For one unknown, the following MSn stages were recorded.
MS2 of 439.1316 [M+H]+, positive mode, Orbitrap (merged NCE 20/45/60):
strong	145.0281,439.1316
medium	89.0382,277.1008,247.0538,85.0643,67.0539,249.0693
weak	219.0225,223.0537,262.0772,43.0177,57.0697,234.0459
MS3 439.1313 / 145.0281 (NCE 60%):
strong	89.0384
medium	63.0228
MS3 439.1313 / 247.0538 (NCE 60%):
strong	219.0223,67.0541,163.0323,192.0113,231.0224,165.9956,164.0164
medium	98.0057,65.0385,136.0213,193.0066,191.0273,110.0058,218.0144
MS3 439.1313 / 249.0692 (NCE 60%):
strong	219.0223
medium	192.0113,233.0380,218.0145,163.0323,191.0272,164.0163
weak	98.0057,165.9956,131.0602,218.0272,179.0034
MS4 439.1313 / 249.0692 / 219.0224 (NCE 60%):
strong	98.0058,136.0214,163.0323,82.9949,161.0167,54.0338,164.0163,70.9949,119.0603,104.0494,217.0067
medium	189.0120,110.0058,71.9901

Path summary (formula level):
C23H23N2O5S+, minus C11H12O3 gives C12H11N2O2S+
C23H23N2O5S+, minus C11H10O3 gives C12H13N2O2S+, minus C2H6 gives C10H7N2O2S+
formula: C23H22N2O5S
smiles: C(=O)(c1cc2ccccc2o1)N(CC1CCCO1)c1nc2c(OC)ccc(OC)c2s1
